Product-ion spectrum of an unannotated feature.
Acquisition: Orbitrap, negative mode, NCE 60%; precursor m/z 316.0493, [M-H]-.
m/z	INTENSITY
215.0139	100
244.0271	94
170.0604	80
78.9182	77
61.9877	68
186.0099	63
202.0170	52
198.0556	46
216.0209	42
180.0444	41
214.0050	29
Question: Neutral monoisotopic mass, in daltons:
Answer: 317.0567
Question: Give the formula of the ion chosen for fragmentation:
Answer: C15H11ClN3O3-
Question: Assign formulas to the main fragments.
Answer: 216.0209 C13H2N3O-
Question: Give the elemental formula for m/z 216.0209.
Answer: C13H2N3O-
Question: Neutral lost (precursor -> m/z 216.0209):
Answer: C2H9ClO2
Question: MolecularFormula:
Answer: C15H12ClN3O3
Question: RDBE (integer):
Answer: 11
Question: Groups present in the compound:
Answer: ester; benzene ring; pyrazole; pyrimidine; aryl chloride
Question: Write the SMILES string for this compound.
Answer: CCOC(=O)c1cnc2cc(-c3ccccc3Cl)[nH]n2c1=O
